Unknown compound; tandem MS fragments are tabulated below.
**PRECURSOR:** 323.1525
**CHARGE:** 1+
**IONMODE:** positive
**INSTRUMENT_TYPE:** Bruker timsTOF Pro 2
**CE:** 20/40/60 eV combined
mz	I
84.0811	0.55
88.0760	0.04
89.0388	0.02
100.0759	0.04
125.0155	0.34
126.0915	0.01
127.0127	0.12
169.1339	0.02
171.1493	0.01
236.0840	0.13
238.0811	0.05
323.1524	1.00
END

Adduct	[M+H]+
Formula	C17H23ClN2O2
Name	2-(4-chlorophenyl)-1-[4-(morpholin-4-yl)piperidin-1-yl]ethan-1-one
Smiles	C1CN(C2CCN(C(=O)Cc3ccc(Cl)cc3)CC2)CCO1
